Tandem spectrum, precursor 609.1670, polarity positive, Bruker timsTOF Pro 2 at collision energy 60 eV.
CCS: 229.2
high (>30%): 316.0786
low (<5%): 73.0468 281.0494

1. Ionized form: [2M+Na]+
2. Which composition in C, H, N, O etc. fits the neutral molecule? C15H16FNO2S
3. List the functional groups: amide, benzene ring, thiophene, aryl fluoride
4. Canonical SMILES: c12cc(C(=O)NC(C)C3CCCO3)sc1cccc2F
